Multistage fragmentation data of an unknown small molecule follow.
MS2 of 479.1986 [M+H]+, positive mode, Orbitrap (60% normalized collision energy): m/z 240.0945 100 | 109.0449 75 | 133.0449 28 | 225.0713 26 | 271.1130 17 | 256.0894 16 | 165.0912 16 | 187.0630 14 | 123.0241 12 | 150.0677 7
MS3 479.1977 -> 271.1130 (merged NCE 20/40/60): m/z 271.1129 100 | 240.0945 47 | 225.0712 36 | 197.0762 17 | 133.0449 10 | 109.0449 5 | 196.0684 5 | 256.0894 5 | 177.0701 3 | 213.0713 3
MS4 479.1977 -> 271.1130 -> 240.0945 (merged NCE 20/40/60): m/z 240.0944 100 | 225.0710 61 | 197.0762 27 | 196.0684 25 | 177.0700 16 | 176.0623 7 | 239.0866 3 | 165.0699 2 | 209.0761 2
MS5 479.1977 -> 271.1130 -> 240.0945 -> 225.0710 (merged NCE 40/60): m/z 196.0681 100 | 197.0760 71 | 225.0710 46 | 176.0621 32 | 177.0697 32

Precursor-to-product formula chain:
C27H28FN2O5+ -(C10H12N2O3)-> C17H16FO2+ -(CH3O)-> C16H13FO+ -(CH3)-> C15H10FO+
{"formula": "C27H27FN2O5", "smiles": "COc1cc2c(cc1OC)C(c1ccc(F)cc1)N(C(=O)NC(Cc1ccccc1)C(=O)O)CC2"}
